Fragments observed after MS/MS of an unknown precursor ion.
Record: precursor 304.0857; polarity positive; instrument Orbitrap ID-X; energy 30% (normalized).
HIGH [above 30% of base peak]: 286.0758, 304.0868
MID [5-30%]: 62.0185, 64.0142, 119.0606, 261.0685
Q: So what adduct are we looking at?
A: [M+H]+
Q: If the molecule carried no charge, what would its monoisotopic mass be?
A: 303.0775
Q: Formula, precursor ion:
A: C15H15ClN3O2+
Q: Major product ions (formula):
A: 286.0758 C15H13ClN3O+, 119.0606 C7H7N2+
Q: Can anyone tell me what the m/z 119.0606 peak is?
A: C7H7N2+
Q: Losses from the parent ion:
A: H2O (water) to 286.0758
Q: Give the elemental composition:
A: C15H14ClN3O2
Q: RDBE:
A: 10
Q: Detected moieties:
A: amide; methoxy; benzene ring; pyrimidine; aryl chloride
Q: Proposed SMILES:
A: COc1ccc(Cl)cc1NC(=O)c1cc(C2CC2)ncn1
